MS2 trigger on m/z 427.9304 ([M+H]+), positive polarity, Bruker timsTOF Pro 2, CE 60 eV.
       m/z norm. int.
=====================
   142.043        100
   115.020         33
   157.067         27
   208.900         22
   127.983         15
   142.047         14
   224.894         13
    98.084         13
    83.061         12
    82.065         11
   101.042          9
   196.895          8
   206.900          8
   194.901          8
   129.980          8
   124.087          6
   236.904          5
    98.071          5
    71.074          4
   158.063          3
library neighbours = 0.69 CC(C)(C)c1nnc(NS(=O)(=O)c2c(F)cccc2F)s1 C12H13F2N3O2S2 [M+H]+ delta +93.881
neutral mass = 426.9227
formula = C12H12BrClFN3O2S2
smiles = CC(C)(C)c1nnc(NS(=O)(=O)c2c(Cl)cc(F)cc2Br)s1
